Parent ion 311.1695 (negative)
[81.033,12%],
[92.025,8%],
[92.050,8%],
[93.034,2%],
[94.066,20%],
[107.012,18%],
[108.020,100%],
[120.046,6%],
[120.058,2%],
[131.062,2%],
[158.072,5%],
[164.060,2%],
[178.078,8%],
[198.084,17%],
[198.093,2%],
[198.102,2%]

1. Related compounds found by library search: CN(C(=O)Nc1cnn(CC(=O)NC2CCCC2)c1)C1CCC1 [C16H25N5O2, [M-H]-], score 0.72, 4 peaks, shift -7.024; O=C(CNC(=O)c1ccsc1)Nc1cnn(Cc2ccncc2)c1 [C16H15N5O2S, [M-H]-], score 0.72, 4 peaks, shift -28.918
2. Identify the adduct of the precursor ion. [M-H]-
3. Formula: C15H22F2N4O
4. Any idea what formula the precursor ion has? C15H21F2N4O-
5. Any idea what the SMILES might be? CC(C1CC1)n1cc(NC(=O)N2CCC(F)(F)C(C)C2)cn1
6. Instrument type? Bruker timsTOF Pro 2
7. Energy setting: 60 eV
8. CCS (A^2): 180.0
